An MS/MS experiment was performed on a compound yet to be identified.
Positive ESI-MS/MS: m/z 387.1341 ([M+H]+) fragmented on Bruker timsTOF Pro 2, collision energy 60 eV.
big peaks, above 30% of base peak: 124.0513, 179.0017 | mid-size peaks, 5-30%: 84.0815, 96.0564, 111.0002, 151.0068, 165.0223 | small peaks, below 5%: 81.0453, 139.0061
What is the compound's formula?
C18H19ClN6O2
Translate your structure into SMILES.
Cn1ccc(NC(=O)N2CCCC(c3nc(-c4ccc(Cl)cc4)no3)C2)n1
